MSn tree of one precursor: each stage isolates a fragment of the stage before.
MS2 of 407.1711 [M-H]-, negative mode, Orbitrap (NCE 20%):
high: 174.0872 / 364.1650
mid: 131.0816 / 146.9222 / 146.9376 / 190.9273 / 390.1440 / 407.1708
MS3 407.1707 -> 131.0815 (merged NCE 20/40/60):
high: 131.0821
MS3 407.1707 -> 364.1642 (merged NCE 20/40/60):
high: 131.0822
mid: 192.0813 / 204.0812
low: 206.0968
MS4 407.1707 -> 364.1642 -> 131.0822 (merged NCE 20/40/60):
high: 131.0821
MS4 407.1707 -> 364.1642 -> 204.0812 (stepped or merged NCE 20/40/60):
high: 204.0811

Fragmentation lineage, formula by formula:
C22H23N4O4- -(CHNO)-> C21H22N3O3- -(C16H11NO)-> C5H11N2O2-
C22H23N4O4- -(CHNO)-> C21H22N3O3- -(C6H12N2O3)-> C15H10N-
Elemental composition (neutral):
C22H24N4O4
Proposed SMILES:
NC(=O)NCCCC(NC(=O)Cn1c(-c2ccccc2)cc2ccccc21)C(=O)O
Name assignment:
EiM08-07336
